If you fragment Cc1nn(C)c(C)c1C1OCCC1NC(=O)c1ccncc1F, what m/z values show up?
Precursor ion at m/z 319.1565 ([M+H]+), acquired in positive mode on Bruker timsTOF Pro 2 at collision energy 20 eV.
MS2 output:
strong (>30%): 111.0922 [C6H11N2+] 209.0732 [C10H10FN2O2+] 319.1569 [C16H20FN4O2+]
medium (5-30%): 124.0196 [C6H3FNO+] 301.1472 [C16H18FN4O+]
weak (<5%): 179.1189 191.0627 [C10H8FN2O+]
